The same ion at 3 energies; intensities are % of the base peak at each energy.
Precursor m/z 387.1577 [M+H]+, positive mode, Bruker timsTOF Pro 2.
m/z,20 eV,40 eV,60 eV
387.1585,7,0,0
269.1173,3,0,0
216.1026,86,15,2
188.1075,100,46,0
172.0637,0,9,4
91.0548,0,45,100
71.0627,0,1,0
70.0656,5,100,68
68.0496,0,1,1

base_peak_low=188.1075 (C12H14NO+); base_peak_high=91.0548 (C7H7+)
- Note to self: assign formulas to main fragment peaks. 216.1026 C13H14NO2+, 188.1075 C12H14NO+, 91.0548 C7H7+, 70.0656 C4H8N+
- Molecular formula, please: C20H23ClN4O2
- Annotation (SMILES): C1CCC(C(=O)N2CCC(n3cc(Cl)cn3)C2)N1C(=O)Cc1ccccc1
- Compound: 1-{2-[3-(4-chloro-1H-pyrazol-1-yl)pyrrolidine-1-carbonyl]pyrrolidin-1-yl}-2-phenylethan-1-one
